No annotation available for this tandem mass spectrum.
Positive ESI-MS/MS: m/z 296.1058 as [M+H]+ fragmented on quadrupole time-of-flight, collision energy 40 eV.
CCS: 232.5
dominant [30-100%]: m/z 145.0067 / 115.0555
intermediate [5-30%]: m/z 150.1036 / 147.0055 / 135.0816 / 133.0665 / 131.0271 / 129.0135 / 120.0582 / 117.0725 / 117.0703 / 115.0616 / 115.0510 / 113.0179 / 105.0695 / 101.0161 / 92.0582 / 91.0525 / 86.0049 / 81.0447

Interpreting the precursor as [M+H]+ gives M = 296.1058 - 1.0073, i.e. 295.0985 Da.
Candidates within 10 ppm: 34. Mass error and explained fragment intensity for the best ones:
C13H17N3O3S -1.8 ppm, 94%
C10H18FN3O4S -5.7 ppm, 87%
C8H12F3N7O2 -6.6 ppm, 93%
C9H16F2N5O2P -8.3 ppm, 92%
C8H15ClFN7O2 +8.6 ppm, 92%
Most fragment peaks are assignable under C13H17N3O3S, so it is kept (-1.8 ppm, RDBE 7).
Which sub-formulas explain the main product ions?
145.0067 C4H5N2O2S+, loss of C9H13NO
129.0135 C4H5N2OS+, loss of C9H13NO2
117.0703 C9H9+, loss of C4H9N3O3S
115.0555 C9H7+, loss of C4H11N3O3S
105.0695 C8H9+, loss of C5H9N3O3S
101.0161 C3H5N2S+, loss of C10H13NO3
91.0525 C7H7+, loss of C6H11N3O3S
86.0049 C3H4NS+, loss of C10H14N2O3
81.0447 C4H5N2+, loss of C9H13NO3S
Fragment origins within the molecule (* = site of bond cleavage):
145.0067 *S(=O)(=O)c1cn(C)cn1
81.0447 *c1cn(C)cn1
The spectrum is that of 1-methyl-4-{[2-(5-methylfuran-2-yl)pyrrolidin-1-yl]sulfonyl}-1H-imidazole, C13H17N3O3S, SMILES Cc1ccc(C2CCCN2S(=O)(=O)c2cn(C)cn2)o1.
